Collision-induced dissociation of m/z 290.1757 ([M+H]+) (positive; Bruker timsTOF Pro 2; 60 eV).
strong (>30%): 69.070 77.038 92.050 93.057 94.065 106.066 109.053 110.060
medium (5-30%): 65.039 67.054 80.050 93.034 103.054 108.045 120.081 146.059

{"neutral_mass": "289.1678", "diagnostic_ions": "77.038 = phenyl", "formula": "C17H23NO3", "smiles": "O=C(Nc1ccc(OCC2CCCO2)cc1)C1CCCC1"}
